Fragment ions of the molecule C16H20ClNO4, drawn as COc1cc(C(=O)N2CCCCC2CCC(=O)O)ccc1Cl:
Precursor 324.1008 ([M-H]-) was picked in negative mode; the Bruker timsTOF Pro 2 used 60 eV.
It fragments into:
91.019:38[C6H3O-] 117.024:43[C7H3NO-] 118.029:31[C7H4NO-] 125.984:82 125.988:30[C6H3ClO-] 141.012:37[C7H6ClO-] 144.046:76[C9H6NO-] 146.025:32[C8H4NO2-] 182.000:100 193.979:29 228.104:35[C14H14NO2-] 250.064:47[C13H13ClNO2-]
Ion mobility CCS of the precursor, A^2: 185.2
